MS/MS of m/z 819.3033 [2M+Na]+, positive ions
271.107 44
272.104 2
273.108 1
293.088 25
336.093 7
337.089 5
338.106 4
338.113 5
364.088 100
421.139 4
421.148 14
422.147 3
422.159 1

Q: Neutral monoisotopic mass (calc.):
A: 398.1566
Q: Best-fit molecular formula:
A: C18H21F3N4O3
Q: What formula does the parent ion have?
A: C36H42F6N8NaO6+
Q: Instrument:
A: Bruker timsTOF Pro 2
Q: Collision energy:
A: 60 eV
Q: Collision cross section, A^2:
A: 266.2
